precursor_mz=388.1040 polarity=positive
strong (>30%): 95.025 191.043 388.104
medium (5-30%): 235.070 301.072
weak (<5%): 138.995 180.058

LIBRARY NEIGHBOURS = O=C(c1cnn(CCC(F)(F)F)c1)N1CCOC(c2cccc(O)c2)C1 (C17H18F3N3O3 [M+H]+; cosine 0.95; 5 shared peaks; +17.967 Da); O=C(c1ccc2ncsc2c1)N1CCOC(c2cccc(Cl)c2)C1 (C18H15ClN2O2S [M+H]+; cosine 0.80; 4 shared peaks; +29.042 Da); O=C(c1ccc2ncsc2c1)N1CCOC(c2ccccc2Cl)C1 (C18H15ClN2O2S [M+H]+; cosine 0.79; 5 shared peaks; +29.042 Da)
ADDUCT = [M+H]+
CANDIDATE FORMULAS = C17H17ClF3N3O2 (+1.5 ppm), C12H17N7O6S (+1.6 ppm), C12H14FN7O7 (+7.4 ppm), C15H16ClF6N3 (+7.8 ppm); 146 CHNOPSFCl formulas within 10 ppm
FORMULA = C17H17ClF3N3O2
PRECURSOR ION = C17H18ClF3N3O2+
SMILES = O=C(c1cnn(CCC(F)(F)F)c1)N1CCOC(c2ccccc2Cl)C1
INSTRUMENT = Bruker timsTOF Pro 2
COLLISION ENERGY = 20/40/60 eV combined
CCS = 184.3
